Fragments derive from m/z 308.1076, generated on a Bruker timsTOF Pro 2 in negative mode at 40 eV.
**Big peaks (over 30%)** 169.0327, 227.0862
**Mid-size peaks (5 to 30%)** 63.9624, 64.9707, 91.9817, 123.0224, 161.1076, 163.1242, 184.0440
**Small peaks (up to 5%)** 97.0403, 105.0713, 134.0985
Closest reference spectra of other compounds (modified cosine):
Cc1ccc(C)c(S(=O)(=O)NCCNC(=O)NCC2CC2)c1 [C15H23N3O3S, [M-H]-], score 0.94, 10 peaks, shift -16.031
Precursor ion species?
[M-H]-
Monoisotopic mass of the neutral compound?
309.1147
Possible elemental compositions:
C14H19N3O3S (+0.5 ppm), C11H17F6NO2 (-4.8 ppm), C11H18ClF2N5O (-6.2 ppm), C12H16FN7S (-7.5 ppm); 39 CHNOPSFCl formulas within 10 ppm
Which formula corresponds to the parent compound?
C14H19N3O3S
Please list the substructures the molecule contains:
sulfonamide; urea; benzene ring; alkyne
What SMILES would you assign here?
C(#C)CNC(=O)NCCNS(=O)(=O)c1cc(C)ccc1C
Title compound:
1-[2-(2,5-dimethylbenzenesulfonamido)ethyl]-3-(prop-2-yn-1-yl)urea
